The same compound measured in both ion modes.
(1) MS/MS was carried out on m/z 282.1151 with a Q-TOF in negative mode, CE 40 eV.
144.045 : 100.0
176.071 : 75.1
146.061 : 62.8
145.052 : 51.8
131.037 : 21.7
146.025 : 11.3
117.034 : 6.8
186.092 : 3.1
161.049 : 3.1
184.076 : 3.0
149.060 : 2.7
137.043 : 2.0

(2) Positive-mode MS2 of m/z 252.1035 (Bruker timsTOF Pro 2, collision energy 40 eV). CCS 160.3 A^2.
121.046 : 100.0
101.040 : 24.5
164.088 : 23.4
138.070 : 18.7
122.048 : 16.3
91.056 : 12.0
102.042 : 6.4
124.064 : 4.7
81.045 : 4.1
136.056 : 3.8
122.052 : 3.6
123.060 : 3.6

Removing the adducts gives 283.1224 from 282.1151 as [M-H]-, 283.1224 from 252.1035 as [M+H-CH3OH]+.
{"formula": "C14H18FNO4", "fragments": "from the [M-H]- precursor, 186.092 C12H12NO-, 176.071 C10H10NO2-, 146.061 C9H8NO-, 144.045 C9H6NO-, 117.034 C8H5O-", "name": "3-[2-(2-fluorophenyl)-2-methoxypropanamido]butanoic acid", "smiles": "COC(C)(C(=O)NC(C)CC(=O)O)c1ccccc1F"}
